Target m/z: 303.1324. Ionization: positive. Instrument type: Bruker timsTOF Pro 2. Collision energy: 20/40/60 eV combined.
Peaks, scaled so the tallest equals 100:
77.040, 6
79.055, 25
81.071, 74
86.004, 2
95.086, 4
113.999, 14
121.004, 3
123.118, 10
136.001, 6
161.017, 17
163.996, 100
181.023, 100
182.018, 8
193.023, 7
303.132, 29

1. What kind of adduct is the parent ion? [M+H]+
2. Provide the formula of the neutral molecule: C14H17F3N2O2
3. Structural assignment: O=C(NCC1(C2CCC2)CCC1)c1ncoc1C(F)(F)F
